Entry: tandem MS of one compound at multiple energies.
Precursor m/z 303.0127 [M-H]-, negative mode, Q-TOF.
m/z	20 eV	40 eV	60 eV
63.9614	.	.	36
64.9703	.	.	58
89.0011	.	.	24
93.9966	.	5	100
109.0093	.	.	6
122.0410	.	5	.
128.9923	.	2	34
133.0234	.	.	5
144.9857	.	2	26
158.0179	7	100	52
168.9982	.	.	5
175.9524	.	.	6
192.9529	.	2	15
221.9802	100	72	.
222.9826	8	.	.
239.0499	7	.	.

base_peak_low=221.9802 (C7H6ClFNO2S-); base_peak_high=93.9966 (CH4NO2S-)
Q: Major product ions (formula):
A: 221.9802 C7H6ClFNO2S-; 192.9529 C6H3ClFO2S-; 93.9966 CH4NO2S-; 64.9703 HO2S-; 63.9614 O2S-
Q: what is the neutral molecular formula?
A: C10H10ClFN4O2S
Q: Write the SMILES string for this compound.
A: CN(Cc1nnc[nH]1)S(=O)(=O)c1cc(F)cc(Cl)c1
